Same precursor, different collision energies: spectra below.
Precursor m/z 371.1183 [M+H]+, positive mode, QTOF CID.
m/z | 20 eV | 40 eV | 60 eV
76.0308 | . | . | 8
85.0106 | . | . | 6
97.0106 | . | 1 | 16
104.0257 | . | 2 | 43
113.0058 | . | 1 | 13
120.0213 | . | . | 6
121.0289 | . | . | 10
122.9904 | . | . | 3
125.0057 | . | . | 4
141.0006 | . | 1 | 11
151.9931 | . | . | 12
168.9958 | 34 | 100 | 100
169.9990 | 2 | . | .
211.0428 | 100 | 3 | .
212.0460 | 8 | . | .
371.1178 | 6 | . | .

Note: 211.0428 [C10H11O3S+] is the top peak at low CE, replaced by 168.9958 [C7H5O3S+] once the energy is high.
So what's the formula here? C18H18N4O3S
Proposed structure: CCCS(=O)(=O)c1ccccc1C(=O)Nc1cccc(-c2nnc[nH]2)c1
